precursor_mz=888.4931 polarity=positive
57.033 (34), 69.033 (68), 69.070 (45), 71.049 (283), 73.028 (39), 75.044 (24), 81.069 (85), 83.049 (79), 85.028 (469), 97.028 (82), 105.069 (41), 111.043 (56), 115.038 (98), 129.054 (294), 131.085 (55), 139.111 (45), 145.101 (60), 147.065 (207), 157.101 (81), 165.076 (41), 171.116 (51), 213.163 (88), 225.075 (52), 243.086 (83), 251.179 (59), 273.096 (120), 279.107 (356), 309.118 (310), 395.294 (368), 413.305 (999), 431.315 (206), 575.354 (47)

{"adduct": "[M+NH4]+", "formula": "C44H70O17", "np_class": "Terpenoids > Steroids > Spirostane steroids", "smiles": "CC1CCC2(OC1)OC1CC3C4CC=C5CC(OC6OC(CO)C(OC7OC(CO)C(O)C7O)C(O)C6OC6OC(C)C(O)C(O)C6O)CCC5(C)C4CCC3(C)C1(O)C2C", "name": "PolyphyllinH", "main_family": "Melanthiaceae", "instrument": "Orbitrap ID-X, MSn scans merged into one pseudo-MS2", "collision_energy": "merged NCE 15/20/40/60"}
